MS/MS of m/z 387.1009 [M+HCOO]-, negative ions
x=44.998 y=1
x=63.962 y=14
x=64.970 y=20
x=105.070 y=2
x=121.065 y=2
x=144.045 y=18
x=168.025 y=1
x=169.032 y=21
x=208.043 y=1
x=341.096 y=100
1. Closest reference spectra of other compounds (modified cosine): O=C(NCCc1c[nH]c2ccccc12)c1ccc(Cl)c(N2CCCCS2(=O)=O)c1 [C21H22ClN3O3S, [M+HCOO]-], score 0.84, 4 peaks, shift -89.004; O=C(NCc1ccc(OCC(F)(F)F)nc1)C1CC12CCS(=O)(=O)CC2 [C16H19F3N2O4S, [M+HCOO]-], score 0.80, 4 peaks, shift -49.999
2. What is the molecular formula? C18H18N2O3S
3. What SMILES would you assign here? Cc1ccc(S(=O)(=O)NCc2cncc(-c3ccco3)c2)cc1C
4. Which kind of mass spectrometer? Orbitrap ID-X
5. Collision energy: NCE 15/20/60 merged
